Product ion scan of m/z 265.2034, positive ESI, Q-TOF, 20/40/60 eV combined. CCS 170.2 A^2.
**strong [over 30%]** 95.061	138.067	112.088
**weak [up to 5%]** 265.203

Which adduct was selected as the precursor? [M+H]+
MolecularFormula: C14H24N4O
What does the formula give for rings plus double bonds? 5
Proposed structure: CC(NC(=O)NCc1nccn1C)C1CCCCC1
